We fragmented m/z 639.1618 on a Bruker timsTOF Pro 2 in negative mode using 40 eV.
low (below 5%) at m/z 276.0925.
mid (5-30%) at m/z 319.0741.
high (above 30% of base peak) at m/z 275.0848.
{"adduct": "[2M-H]-", "formula": "C15H16N2O4S"}
